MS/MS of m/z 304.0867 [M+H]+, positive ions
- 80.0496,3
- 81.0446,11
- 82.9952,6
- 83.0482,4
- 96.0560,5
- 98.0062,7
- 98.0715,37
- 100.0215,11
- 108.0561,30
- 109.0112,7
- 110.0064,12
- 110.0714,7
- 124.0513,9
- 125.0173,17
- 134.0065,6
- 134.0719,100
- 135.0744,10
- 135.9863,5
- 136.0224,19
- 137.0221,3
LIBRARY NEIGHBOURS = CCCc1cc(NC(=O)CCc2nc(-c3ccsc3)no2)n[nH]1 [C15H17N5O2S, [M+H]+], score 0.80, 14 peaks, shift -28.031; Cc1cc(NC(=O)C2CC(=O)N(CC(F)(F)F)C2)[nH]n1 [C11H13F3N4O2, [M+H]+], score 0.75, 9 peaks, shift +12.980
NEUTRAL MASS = 303.0790
CANDIDATE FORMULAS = C13H13N5O2S (+1.4 ppm), C8H19FN3O4PS (-7.8 ppm), C9H19ClFN3O3S (-8.4 ppm); 49 CHNOPSFCl formulas within 10 ppm
FORMULA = C13H13N5O2S
SMILES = n1(C)ccc(NC(=O)CCc2nc(-c3ccsc3)no2)n1
INSTRUMENT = Bruker timsTOF Pro 2
COLLISION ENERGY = 60 eV
CCS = 169.8
